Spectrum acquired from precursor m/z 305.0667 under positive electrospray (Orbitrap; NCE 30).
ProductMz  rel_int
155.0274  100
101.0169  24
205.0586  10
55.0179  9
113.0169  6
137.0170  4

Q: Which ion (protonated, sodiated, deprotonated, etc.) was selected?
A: [M+H]+
Q: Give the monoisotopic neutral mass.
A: 304.0606
Q: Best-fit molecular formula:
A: C11H11F3N4OS
Q: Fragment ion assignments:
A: 205.0586 C8H8F3N2O+; 155.0274 C6H7N2OS+; 137.0170 C6H5N2S+; 113.0169 C4H5N2S+; 101.0169 C3H5N2S+; 55.0179 C3H3O+
Q: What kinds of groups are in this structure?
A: amide; pyrazole; thiazole; trifluoromethyl
Q: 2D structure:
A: Cc1cc(C(F)(F)F)nn1CCC(=O)Nc1nccs1
